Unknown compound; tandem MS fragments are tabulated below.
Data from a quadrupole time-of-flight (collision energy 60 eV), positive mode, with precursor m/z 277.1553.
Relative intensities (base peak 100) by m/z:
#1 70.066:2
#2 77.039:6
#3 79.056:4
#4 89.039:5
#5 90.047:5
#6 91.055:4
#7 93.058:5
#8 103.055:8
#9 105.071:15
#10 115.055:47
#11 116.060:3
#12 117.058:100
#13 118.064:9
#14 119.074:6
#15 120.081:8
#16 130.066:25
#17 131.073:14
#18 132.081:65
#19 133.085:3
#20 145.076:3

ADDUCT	[M+H]+
FORMULA	C15H20N2O3
SMILES	CCC(C(=O)O)N1CCc2c(cccc2NC(C)=O)C1
